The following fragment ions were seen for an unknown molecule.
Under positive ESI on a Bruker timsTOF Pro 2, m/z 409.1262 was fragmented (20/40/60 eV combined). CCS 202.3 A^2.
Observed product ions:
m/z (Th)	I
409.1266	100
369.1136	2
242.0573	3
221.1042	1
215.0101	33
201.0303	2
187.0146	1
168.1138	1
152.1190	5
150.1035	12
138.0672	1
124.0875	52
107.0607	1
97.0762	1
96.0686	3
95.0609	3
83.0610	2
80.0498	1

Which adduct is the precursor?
[M+H]+
Composition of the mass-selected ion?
C17H19F2N6O2S+
Composition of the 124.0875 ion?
C6H10N3+
Which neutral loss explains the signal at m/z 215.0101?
C9H14N4O
Which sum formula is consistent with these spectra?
C17H18F2N6O2S
Functional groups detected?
amide, lactam, thiophene, pyrazole
Molecular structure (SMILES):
Cc1cc(N2CCC(NC(=O)c3cc4c(C(F)F)nn(C)c4s3)C2=O)n(C)n1
